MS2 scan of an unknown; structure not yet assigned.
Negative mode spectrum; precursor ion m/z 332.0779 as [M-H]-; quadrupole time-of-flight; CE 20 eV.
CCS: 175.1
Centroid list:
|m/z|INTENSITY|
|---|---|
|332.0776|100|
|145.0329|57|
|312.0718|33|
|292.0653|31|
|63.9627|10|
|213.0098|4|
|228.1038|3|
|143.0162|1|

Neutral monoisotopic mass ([M-H]-): 332.0779 + 1.0073 = 333.0852 Da
Within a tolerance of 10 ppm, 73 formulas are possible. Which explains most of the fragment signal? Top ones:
C14H17F2NO4S +1.6 ppm, 100%
C11H18F3NO5S -1.8 ppm, 97%
C9H18ClF2N5O2S +4.2 ppm, 100%
Candidate C14H17F2NO4S preferred (+1.6 ppm, RDBE 6); candidates such as C9H18ClF2N5O2S achieve the same coverage only with more heteroatom kinds.
Explaining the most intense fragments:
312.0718 C14H15FNO4S-, loss of hydrogen fluoride (FH)
292.0653 C14H14NO4S-, loss of F2H2
213.0098 C8H7NO4S-, loss of C6H9F2
145.0329 C6H9O2S-, loss of C8H7F2NO2
63.9627 O2S-, loss of C14H16F2NO2
For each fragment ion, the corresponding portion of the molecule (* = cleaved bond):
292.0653 *C(*)(CC1CC1)CS(=O)(=O)NCc1ccc2c(c1)OCO2
213.0098 *S(=O)(=O)NCc1ccc2c(c1)OCO2
The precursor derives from N-[(1,3-dioxaindan-5-yl)methyl]-3-cyclopropyl-2,2-difluoropropane-1-sulfonamide (C14H17F2NO4S), SMILES O=S(=O)(CC(F)(F)CC1CC1)NCc1ccc2c(c1)OCO2.
